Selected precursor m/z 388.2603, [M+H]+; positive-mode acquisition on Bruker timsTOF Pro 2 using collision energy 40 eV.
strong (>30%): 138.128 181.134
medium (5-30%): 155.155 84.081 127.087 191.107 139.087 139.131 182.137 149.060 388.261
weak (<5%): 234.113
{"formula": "C22H33N3O3", "smiles": "O1CCOc2cc(C(C)(C)CNC(=O)NC3CCN(CC4CC4)CC3)ccc21"}
